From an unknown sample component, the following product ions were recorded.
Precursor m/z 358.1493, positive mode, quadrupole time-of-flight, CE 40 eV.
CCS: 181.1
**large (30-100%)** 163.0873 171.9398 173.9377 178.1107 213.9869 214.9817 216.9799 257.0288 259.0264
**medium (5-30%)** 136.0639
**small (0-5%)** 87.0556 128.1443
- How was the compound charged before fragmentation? [M+H]+
- Deduce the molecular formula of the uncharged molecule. C16H28BrN3O
- Output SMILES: CC(C)N(CCNC(=O)c1cc(Br)cn1C(C)C)C(C)C
- What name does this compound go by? N-{2-[bis(propan-2-yl)amino]ethyl}-4-bromo-1-(propan-2-yl)-1H-pyrrole-2-carboxamide
